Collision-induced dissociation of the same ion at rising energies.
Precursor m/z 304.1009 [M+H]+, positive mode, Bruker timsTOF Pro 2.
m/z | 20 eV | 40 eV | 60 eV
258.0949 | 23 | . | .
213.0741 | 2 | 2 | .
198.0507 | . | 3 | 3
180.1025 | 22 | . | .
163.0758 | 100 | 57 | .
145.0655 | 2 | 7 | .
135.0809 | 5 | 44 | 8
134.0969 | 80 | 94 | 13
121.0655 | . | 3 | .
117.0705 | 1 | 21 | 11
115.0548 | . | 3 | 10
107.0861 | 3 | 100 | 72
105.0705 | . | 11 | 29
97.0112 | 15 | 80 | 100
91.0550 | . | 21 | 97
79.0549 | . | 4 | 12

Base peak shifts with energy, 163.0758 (C10H11O2+) first, then 97.0112 (C5H5S+) at the top of the ramp.
Q: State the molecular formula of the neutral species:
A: C16H17NO3S
Q: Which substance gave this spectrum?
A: 2-(3,5-dimethylphenyl)-2-[2-(thiophen-3-yl)acetamido]acetic acid
Q: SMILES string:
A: O=C(O)C(NC(=O)Cc1ccsc1)c1cc(C)cc(C)c1
